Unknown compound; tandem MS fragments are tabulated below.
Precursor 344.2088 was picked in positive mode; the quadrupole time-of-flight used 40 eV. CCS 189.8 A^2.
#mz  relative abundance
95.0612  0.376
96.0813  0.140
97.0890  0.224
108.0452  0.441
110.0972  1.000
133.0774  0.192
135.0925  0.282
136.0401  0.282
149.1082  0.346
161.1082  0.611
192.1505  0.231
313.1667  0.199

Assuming [M+H]+, what neutral mass results? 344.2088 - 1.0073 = 343.2015 Da.
Candidates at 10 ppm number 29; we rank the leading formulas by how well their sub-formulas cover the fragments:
C15H26FN5O3 -1.3 ppm, 100%
C18H25N5O2 +2.0 ppm, 100%
C13H26ClN9 +4.5 ppm, 100%
Fragment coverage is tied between C18H25N5O2 and C13H26ClN9; the assignment is C18H25N5O2 (+2.0 ppm, RDBE 9).
Identify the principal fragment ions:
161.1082 C10H13N2+, loss of C8H13N3O2
149.1082 C9H13N2+, loss of C9H13N3O2
136.0401 C7H6NO2+, loss of C11H20N4
135.0925 C8H11N2+, loss of C10H15N3O2
110.0972 C7H12N+, loss of C11H14N4O2
108.0452 C6H6NO+, loss of C12H20N4O
95.0612 C5H7N2+, loss of C13H19N3O2
Structural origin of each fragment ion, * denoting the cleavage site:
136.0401 *C(=O)c1cc(C2CC2)no1
110.0972 *CC1CCCN(C)C1*
108.0452 *c1cc(C2CC2)no1
95.0612 *C(*)c1ccnn1C
The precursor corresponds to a C18H25N5O2 species with structure n1(C)nccc1C1C(CNC(=O)c2cc(C3CC3)no2)CCCN1C.
